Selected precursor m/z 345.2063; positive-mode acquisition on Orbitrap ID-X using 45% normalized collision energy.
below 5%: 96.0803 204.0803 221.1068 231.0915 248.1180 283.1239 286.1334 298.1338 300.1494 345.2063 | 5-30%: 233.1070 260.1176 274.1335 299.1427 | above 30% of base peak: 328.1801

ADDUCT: [M+H]+
NEUTRAL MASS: 344.2001
NEUTRAL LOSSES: H3N (ammonia) to 328.1801
FORMULA: C22H24N4
NAME: 1-(5,6-DIPHENYL-2-PYRAZINYL)-4-PIPERIDINEMETHANAMINE
SMILES: NCC1CCN(c2cnc(-c3ccccc3)c(-c3ccccc3)n2)CC1
